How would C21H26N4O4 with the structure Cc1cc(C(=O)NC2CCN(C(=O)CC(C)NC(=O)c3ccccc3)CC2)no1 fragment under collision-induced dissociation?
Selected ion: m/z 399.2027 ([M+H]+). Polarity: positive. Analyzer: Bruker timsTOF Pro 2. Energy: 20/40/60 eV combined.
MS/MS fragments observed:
intense [30-100%] at m/z 105.0346 [C7H5O+], 190.0873 [C11H12NO2+], 210.1247 [C10H16N3O2+].
moderate [5-30%] at m/z 77.0399 [C6H5+], 84.0819 [C5H10N+], 122.0612 [C7H8NO+], 148.0764 [C9H10NO+], 278.1508 [C14H20N3O3+], 399.2035 [C21H27N4O4+].
faint [0-5%] at m/z 110.0246 [C5H4NO2+], 236.1035 [C11H14N3O3+].
CCS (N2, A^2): 200.9
